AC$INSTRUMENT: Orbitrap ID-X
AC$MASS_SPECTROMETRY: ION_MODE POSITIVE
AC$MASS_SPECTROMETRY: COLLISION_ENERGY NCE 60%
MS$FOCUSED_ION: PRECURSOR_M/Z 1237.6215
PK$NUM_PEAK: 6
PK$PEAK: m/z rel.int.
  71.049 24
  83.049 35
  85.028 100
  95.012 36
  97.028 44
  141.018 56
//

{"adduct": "[M+H]+", "formula": "C59H96O27", "fragments": "141.018 C6H5O4+, 97.028 C5H5O2+, 85.028 C4H5O2+", "np_class": "Terpenoids > Triterpenoids > Oleanane triterpenoids", "smiles": "CC1OC(OC2C(OC3C(O)C(C(=O)O)OC(OC4CCC5(C)C(CCC6(C)C5CCC57OCC8(CCC(C)(C)CC85)C(O)CC67C)C4(C)C)C3OC3OC(CO)C(OC4OCC(O)C(O)C4O)C(O)C3O)OC(CO)C(O)C2O)C(O)C(O)C1O", "name": "Primulic acid 2", "reported_from": "Primula veris"}
